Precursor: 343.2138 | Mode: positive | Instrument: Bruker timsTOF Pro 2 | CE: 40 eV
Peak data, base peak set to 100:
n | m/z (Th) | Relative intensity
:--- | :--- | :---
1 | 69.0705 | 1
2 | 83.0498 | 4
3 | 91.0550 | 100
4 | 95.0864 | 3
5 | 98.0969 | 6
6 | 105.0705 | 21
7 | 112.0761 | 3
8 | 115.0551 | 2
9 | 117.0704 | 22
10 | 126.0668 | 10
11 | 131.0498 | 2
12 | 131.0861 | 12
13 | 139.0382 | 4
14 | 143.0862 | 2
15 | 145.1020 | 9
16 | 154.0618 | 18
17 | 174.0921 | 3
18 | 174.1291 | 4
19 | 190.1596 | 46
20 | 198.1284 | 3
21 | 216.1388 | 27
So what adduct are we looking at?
[M+H]+
Give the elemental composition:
C19H26N4O2
Annotation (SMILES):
COc1nn(C)cc1NC(=O)N1CCC(C)(C)C(c2ccccc2)C1
